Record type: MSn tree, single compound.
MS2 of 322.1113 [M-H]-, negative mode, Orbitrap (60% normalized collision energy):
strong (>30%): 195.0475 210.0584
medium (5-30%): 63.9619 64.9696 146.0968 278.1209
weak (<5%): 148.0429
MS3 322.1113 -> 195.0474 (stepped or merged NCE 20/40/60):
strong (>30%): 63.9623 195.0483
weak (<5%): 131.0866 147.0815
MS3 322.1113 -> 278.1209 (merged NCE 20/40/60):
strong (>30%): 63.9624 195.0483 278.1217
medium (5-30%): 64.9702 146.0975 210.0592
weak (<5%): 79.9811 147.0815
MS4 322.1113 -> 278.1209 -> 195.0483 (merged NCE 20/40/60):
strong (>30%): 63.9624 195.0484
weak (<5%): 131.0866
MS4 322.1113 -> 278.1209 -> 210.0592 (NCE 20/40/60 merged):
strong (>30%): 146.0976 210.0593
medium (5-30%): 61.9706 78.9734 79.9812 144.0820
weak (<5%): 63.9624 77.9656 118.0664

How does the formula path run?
C16H20NO4S- -(C6H9NO2)-> C10H11O2S-
C16H20NO4S- -(CO2)-> C15H20NO2S- -(C5H9N)-> C10H11O2S-
C16H20NO4S- -(CO2)-> C15H20NO2S- -(C5H8)-> C10H12NO2S-
FORMULA: C16H21NO4S
SMILES: O=C(O)C1CCN(S(=O)(=O)c2ccc3c(c2)CCCC3)CC1
